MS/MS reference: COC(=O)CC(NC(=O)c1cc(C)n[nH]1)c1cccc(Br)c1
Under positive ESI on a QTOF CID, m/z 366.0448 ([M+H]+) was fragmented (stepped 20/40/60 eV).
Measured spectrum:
- 30-100%: 109.0400	126.0667
- 5-30%: 91.0544	92.0623	198.9757	292.0089
- 0-5%: 102.0467	208.9600	336.0172
Ion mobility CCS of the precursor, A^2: 178.8
